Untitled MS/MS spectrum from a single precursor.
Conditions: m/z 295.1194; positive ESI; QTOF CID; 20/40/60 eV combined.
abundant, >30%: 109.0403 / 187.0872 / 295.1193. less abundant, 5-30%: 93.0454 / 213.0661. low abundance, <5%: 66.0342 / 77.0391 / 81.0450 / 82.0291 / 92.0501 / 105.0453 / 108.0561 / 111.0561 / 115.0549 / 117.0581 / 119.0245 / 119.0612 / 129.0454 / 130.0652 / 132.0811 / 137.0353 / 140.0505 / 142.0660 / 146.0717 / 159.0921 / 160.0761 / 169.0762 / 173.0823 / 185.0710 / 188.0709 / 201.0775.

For [M+H]+ the neutral molecule weighs 295.1194 - 1.0073 = 294.1121.
Formula: C16H14N4O2, +1.5 ppm, RDBE 12 (one of 32 candidates at 10 ppm).
Product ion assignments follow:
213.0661 C12H9N2O2+, loss of C4H6N2
201.0775 C10H9N4O+, loss of C6H6O
187.0872 C11H11N2O+, loss of C5H4N2O
159.0921 C10H11N2+, loss of C6H4N2O2
142.0660 C10H8N+, loss of C6H7N3O2
109.0403 C5H5N2O+, loss of C11H10N2O
93.0454 C5H5N2+, loss of C11H10N2O2
Observed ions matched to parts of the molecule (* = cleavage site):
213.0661 *C(=O)Nc1ccc(Oc2ccccc2)nc1
201.0775 *c1ccc(NC(=O)c2cn[nH]c2C)cn1
187.0872 *Nc1ccc(Oc2ccccc2)nc1
109.0403 *C(=O)c1cn[nH]c1C
In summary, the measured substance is Cc1[nH]ncc1C(=O)Nc1ccc(Oc2ccccc2)nc1, of composition C16H14N4O2.
